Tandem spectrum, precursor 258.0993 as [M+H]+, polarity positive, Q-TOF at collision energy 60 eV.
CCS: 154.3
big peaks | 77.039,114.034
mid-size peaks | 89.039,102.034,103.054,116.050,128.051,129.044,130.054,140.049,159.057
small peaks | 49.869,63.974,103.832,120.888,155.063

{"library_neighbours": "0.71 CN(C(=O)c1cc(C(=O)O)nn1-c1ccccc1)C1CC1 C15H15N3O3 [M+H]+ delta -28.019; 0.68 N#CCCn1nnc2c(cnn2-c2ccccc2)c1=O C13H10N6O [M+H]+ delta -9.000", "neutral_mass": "257.0913", "formula": "C12H11N5O2", "fragments": "77.039 C6H5+", "diagnostic_ions": "77.039 = phenyl", "name": "3-(2-hydroxyethyl)-7-phenyl-3H,4H,7H-pyrazolo[3,4-d][1,2,3]triazin-4-one", "smiles": "O=c1c2cnn(-c3ccccc3)c2nnn1CCO"}
